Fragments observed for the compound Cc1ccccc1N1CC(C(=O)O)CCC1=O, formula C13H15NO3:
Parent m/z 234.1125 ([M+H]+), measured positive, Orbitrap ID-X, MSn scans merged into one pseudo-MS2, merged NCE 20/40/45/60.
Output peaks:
53.0384 2.1 | 55.0176 3.6 | 65.0385 10.6 | 91.0541 21.7 | 93.0696 4.9 | 109.0646 2.4 | 118.0650 4.6 | 120.0805 100.0 | 172.0756 3.3 | 234.1125 81.2
